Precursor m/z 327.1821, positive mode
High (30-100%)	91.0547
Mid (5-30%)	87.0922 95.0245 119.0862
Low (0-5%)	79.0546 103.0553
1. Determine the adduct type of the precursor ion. [M+H]+
2. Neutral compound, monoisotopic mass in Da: 326.1743
3. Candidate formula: C18H22N4O2
4. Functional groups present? amide; benzene ring; piperazine; pyrazole
5. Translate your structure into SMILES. CC(C)(C(=O)N1CCN(C(=O)c2cn[nH]c2)CC1)c1ccccc1
6. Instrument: Bruker timsTOF Pro 2
7. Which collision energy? 60 eV
8. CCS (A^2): 180.8
